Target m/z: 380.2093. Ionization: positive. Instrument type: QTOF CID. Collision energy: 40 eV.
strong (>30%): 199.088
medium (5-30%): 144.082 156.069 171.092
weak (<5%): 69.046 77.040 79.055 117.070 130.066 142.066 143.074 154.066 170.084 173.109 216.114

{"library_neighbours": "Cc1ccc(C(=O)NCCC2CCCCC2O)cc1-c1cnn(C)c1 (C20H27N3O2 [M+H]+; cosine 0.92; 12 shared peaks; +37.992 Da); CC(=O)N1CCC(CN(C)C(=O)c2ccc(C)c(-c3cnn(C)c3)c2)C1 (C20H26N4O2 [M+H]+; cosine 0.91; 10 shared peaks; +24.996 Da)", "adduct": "[M+H]+", "neutral_mass": "379.2008", "formula": "C21H25N5O2", "fragments": "199.088 C12H11N2O+; 173.109 C11H13N2+; 171.092 C11H11N2+; 156.069 C10H8N2+; 144.082 C10H10N+; 130.066 C9H8N+; 79.055 C6H7+", "diagnostic_ions": "77.040 = phenyl", "smiles": "Cc1ccc(C(=O)NC2CC(Cn3cccn3)CC2O)cc1-c1cnn(C)c1"}
